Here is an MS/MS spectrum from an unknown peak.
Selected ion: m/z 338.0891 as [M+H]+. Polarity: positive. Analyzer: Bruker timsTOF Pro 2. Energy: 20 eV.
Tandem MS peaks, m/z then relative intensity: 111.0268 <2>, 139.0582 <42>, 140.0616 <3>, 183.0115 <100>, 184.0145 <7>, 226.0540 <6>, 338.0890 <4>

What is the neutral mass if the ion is [M+H]+? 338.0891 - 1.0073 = 337.0818 Da.
10 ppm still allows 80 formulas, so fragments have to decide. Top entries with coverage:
C14H16N3O5P -2.8 ppm, 100%
C14H13F2N5OS +2.8 ppm, 100%
C16H19NO3S2 +3.5 ppm, 100%
C10H12N9O3P +5.2 ppm, 100%
NOTE: C16H19NO3S2 and C14H16N3O5P tie on coverage -> reporting C16H19NO3S2 (+3.5 ppm, RDBE 8)
Consistent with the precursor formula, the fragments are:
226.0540 C10H12NO3S+, loss of C6H8S
183.0115 C8H7O3S+, loss of C8H13NS
139.0582 C8H11S+, loss of C8H9NO3S
Everything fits Cc1ccc(CC(C)NC(=O)c2ccccc2S(C)(=O)=O)s1, a C16H19NO3S2 molecule.
